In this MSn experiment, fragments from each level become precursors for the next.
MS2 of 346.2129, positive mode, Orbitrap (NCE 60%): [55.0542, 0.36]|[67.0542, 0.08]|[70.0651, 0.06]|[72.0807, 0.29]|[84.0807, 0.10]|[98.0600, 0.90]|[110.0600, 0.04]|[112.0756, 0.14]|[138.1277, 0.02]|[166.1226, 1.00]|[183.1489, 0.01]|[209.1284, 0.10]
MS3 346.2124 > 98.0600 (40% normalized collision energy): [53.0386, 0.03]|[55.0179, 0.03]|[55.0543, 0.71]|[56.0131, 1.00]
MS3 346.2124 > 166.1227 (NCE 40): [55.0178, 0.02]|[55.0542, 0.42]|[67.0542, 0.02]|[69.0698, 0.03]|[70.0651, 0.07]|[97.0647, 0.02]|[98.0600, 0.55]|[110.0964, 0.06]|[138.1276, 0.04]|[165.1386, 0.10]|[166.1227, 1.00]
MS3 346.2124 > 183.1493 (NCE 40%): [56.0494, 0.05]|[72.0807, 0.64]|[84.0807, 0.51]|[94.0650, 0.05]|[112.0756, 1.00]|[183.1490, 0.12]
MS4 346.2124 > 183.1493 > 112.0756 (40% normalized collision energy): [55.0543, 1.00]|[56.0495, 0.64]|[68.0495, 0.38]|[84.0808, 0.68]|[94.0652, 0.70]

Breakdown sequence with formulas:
C19H28N3O3+ -(C14H20N2O2)-> C5H8NO+
C19H28N3O3+ -(C9H12N2O2)-> C10H16NO+
C19H28N3O3+ -(C9H9NO2)-> C10H19N2O+ -(C4H9N)-> C6H10NO+
Q: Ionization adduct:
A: [M+H]+
Q: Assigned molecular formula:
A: C19H27N3O3
Q: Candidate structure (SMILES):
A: O=C(NCCc1cccc(O)c1)N1CCC(C(=O)N2CCCC2)CC1
